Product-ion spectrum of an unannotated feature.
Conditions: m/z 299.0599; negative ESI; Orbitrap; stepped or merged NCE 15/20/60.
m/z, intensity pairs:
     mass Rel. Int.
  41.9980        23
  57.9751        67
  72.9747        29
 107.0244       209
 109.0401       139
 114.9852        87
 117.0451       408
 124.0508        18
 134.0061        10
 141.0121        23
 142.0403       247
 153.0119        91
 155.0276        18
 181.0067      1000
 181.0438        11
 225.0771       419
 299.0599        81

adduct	[M-H]-
formula	C14H12N4O2S
smiles	Cc1cc(=O)nc(SCC(=O)Nc2ccccc2C#N)[nH]1
